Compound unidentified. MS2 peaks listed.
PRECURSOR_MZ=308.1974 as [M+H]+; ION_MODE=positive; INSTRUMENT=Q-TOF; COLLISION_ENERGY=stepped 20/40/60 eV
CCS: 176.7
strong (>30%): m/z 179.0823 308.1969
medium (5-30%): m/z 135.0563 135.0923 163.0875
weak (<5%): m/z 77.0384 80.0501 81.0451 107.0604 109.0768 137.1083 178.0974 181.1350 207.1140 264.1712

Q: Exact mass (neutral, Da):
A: 307.1896
Q: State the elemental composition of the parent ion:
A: C16H26N3O3+
Q: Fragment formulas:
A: 179.0823 C9H11N2O2+; 163.0875 C9H11N2O+; 137.1083 C8H13N2+; 135.0923 C8H11N2+; 135.0563 C7H7N2O+
Q: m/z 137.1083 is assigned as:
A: C8H13N2+
Q: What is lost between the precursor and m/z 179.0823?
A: C7H15NO
Q: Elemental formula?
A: C16H25N3O3
Q: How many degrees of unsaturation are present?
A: 6
Q: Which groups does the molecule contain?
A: amide; alcohol; pyrazole
Q: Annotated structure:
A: CCn1nc2c(c1C(=O)NCC1CC(O)C1)CC(C)OC2C
